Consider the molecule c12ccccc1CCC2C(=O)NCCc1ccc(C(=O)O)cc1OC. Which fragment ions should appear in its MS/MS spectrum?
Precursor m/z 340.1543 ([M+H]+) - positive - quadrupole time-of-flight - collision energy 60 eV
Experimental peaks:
strong (>30%): 115.055 [C9H7+] 117.070 [C9H9+]
medium (5-30%): 77.040 [C6H5+] 79.055 [C6H7+] 91.055 [C7H7+] 103.055 [C8H7+] 105.071 [C8H9+]
weak (<5%): 131.050 [C9H7O+]
Collision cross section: 182.4
